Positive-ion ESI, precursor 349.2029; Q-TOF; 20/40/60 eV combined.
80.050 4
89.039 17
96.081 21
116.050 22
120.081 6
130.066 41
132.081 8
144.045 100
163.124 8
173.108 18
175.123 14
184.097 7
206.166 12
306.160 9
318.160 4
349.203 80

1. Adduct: [M+H]+
2. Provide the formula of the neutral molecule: C21H24N4O
3. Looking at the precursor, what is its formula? C21H25N4O+
4. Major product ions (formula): 144.045 C9H6NO+, 130.066 C9H8N+, 116.050 C8H6N+
5. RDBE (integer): 12
6. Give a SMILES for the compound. c1ccc(C2C(CN(C)C(=O)c3cc4ccccc4[nH]3)CCN2C)cn1
